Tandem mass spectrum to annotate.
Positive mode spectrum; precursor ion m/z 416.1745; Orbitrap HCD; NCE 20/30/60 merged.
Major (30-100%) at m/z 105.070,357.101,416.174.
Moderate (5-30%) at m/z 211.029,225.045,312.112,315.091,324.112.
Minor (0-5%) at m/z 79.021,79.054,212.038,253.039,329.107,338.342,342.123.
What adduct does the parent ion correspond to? [M+H]+. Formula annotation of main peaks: 357.101 C17H17N4O3S+; 324.112 C13H18N5O3S+; 315.091 C15H15N4O2S+; 312.112 C12H18N5O3S+; 253.039 C9H9N4O3S+; 105.070 C8H9+. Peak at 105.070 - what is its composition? C8H9+. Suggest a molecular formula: C20H25N5O3S. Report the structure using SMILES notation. CCCNC(=O)CSc1nc2c(c(=O)n(Cc3ccc(C)cc3)c(=O)n2C)n1C.
